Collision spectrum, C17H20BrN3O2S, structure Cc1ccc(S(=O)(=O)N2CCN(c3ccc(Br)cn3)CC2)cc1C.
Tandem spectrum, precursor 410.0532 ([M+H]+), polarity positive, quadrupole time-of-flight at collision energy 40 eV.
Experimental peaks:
68.0494,5 C4H6N+ | 105.0705,8 C8H9+ | 171.9628,6 C5H5BrN2+ | 172.9713,100 C5H6BrN2+ | 184.9702,7 C6H6BrN2+ | 185.9769,5 | 197.9771,3 | 198.9698,4 | 198.9870,5 C7H8BrN2+ | 200.9848,7 | 225.9966,4 C8H9BrN3+ | 240.0154,4 | 241.0195,3
